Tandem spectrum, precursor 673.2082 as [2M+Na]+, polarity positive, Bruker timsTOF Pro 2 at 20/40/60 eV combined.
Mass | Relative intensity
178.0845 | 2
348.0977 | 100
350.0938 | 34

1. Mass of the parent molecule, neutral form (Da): 325.1081
2. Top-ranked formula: C16H20ClNO4
3. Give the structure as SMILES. O=C(O)CCC1CCCN(C(=O)COc2ccccc2Cl)C1
